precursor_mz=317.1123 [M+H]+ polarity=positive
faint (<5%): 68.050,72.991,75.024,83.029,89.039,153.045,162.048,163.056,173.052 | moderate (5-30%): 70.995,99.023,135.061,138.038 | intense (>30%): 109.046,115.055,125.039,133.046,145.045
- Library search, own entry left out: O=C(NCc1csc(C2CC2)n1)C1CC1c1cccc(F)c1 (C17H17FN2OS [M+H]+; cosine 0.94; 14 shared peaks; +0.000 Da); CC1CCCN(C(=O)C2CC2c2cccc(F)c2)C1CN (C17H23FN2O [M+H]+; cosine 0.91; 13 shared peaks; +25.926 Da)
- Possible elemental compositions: C17H17FN2OS (+1.5 ppm), C12H12F4N6 (-3.0 ppm), C22H14F2 (-4.2 ppm), C7H18F2N8S2 (-4.3 ppm); 61 CHNOPSFCl formulas within 10 ppm
- Empirical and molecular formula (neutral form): C17H17FN2OS
- What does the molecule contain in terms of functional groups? amide, benzene ring, thiazole, aryl fluoride
- Inferred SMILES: O=C(NCc1csc(C2CC2)n1)C1CC1c1ccc(F)cc1
- Instrument: Bruker timsTOF Pro 2
- CE: 60 eV
- Collision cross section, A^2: 179.4
